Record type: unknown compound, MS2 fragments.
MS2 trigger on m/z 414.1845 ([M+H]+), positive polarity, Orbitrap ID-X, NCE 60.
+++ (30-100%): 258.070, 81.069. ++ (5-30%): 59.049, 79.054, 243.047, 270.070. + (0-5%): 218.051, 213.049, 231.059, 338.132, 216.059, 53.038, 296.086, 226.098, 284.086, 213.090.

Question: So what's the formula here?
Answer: C22H27N3O3S
Question: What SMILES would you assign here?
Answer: COCCOC1CCC(Nc2cc(=O)n(C)c3ccc(-c4cncs4)cc23)CC1
Question: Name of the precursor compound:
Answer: CD38 inhibitor 1
